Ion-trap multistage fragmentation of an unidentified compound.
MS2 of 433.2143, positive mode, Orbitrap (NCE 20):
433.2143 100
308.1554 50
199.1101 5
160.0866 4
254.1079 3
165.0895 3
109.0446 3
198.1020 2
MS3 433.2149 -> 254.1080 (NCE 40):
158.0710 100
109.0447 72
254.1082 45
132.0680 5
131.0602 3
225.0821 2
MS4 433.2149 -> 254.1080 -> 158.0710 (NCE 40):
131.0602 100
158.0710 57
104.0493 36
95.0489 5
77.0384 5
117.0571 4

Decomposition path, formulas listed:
C24H26FN6O+ -(C9H13N3O)-> C15H13FN3+ -(C6H5F)-> C9H8N3+
{"adduct": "[M+H]+", "formula": "C24H25FN6O", "class": "Organoheterocyclic compounds / Benzimidazoles", "smiles": "CN(c1nccc(=O)[nH]1)C1CCN(c2nc3ccccc3n2Cc2ccc(F)cc2)CC1", "name": "Mizolastine"}
